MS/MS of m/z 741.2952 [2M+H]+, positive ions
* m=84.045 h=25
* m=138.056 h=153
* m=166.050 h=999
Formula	C19H19FN4O3
Groups	amide; aniline nitrogen; nitrile; benzene ring; pyridine; piperazine; aryl fluoride
Smiles	Cc1cc(O)cc(=O)n1CC(=O)N1CCN(c2ccc(C#N)cc2F)CC1
Instrument	Bruker timsTOF Pro 2
Collision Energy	60 eV
Ccs	240.7
